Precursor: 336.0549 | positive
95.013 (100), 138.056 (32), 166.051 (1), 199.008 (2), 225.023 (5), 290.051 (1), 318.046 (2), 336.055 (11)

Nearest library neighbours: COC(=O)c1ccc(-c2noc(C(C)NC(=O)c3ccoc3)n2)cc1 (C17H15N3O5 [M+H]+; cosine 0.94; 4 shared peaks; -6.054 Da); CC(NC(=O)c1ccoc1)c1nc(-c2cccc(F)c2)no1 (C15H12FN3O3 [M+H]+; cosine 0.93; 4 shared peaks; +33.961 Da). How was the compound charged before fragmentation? [M+H]+. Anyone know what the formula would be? C15H11ClFN3O3. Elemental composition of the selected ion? C15H12ClFN3O3+. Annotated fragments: 225.023 C10H7ClFN2O+; 95.013 C5H3O2+. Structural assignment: c1ccc(-c2noc(C(C)NC(=O)c3ccoc3)n2)c(F)c1Cl. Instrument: Bruker timsTOF Pro 2. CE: 20 eV. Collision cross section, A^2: 172.6.
